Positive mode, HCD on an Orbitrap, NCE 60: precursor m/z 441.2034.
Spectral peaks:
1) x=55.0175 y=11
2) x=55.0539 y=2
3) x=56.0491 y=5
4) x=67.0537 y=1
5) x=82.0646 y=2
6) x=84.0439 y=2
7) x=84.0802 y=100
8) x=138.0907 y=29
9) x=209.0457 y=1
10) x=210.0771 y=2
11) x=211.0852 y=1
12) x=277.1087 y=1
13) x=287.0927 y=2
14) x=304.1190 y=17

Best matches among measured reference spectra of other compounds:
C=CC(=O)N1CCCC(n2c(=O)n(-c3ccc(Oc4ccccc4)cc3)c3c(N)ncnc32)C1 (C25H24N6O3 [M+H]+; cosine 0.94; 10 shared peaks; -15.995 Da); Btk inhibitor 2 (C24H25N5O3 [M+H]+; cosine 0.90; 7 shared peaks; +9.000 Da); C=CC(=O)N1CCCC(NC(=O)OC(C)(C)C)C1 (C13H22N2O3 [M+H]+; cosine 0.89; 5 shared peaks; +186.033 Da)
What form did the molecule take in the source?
[M+H]+
What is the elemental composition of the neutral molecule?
C25H24N6O2
Which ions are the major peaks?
304.1190 C17H14N5O+; 138.0907 C8H12NO+; 84.0802 C5H10N+; 56.0491 C3H6N+; 55.0175 C3H3O+
double_bond_equivalents:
17
Into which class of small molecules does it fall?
Diphenylethers
Name:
Ibrutinib
Tentative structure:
C=CC(=O)N1CCCC(n2nc(-c3ccc(Oc4ccccc4)cc3)c3c(N)ncnc32)C1
